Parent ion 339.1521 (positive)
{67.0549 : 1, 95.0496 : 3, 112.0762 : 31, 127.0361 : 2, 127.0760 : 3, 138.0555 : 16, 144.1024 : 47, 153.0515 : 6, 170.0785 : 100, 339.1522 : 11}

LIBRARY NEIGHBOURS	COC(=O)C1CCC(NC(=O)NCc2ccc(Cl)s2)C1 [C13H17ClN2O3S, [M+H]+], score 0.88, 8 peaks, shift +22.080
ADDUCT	[M+H]+
FORMULA	C17H20F2N2O3
FRAGMENTS	170.0785 C9H10F2N+, 144.1024 C7H14NO2+, 112.0762 C6H10NO+
GROUPS	ester, methoxy, urea, benzene ring, aryl fluoride
SMILES	c1(C2CC2NC(=O)NC2CCC(C(=O)OC)C2)c(F)cccc1F
INSTRUMENT	Bruker timsTOF Pro 2
COLLISION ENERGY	20 eV
CCS	177.5
